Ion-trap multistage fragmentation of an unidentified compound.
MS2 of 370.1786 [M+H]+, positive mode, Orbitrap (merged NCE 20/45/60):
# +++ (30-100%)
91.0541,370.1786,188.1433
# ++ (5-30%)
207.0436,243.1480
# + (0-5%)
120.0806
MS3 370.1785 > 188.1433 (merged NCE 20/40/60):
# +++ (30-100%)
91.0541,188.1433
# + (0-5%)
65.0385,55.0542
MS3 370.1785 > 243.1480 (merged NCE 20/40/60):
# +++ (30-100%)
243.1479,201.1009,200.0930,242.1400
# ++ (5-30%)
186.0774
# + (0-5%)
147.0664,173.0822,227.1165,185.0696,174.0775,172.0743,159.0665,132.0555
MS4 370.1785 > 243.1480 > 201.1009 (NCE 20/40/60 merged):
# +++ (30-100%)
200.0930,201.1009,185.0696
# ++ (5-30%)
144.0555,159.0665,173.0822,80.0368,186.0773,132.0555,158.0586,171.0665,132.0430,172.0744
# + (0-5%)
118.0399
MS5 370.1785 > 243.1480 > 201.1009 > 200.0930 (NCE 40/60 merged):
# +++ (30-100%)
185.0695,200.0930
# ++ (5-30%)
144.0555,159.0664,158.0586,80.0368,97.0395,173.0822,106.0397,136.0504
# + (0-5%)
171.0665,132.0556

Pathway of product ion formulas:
C20H25ClN5+ -(C7H7ClN4)-> C13H18N+
C20H25ClN5+ -(C7H8Cl)-> C13H17N5+ -(C3H6)-> C10H11N5+ -(H)-> C10H10N5+
1. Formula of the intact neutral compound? C20H24ClN5
2. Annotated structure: CC1CCN(Cc2ccccc2)CC1N(C)c1nc(Cl)nc2[nH]ccc12
